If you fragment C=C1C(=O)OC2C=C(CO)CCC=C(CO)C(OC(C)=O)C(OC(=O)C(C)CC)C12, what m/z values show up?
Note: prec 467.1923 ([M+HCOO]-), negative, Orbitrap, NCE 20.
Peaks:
TALL: [229.0861 / 101.0606 / 44.9978 / 259.0963]
MEDIUM: [227.0705 / 59.0135 / 89.0241]
SHORT: [185.0972]
